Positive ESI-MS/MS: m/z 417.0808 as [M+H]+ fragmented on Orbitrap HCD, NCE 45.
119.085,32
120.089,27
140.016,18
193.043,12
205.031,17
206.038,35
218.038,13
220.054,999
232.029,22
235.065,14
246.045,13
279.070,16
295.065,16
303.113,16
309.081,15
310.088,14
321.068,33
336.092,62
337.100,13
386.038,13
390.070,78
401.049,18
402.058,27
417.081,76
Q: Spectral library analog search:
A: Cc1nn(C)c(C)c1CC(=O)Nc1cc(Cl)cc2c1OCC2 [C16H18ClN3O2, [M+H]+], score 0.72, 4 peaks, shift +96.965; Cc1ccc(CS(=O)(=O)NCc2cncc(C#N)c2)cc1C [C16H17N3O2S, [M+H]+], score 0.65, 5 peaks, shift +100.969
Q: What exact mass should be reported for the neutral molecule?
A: 416.0725
Q: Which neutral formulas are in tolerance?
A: C17H16N6O3S2 (+2.4 ppm), C14H21ClO12 (+3.3 ppm), C14H20ClF2N2O6P (+4.7 ppm); 149 CHNOPSFCl formulas within 5 ppm
Q: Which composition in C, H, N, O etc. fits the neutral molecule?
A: C17H16N6O3S2
Q: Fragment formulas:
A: 390.070 C16H16N5O3S2+; 336.092 C17H14N5OS+; 321.068 C16H11N5OS+; 206.038 C9H8N3OS+
Q: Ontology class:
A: Organonitrogen compounds / Amines
Q: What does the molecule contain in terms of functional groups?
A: lactam; aniline nitrogen; sulfonamide; benzene ring; thiophene; pyrimidine
Q: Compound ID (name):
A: XMU-MP-1
Q: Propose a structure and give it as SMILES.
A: c1(Nc2ncc3c(n2)N(C)c2ccsc2C(=O)N3C)ccc(S(N)(=O)=O)cc1
